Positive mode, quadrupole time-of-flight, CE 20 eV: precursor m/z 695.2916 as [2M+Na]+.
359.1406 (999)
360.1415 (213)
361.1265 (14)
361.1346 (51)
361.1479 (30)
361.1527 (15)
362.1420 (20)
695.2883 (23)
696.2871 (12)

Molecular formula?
C17H24N2O3S
Parent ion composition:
C34H48N4NaO6S2+
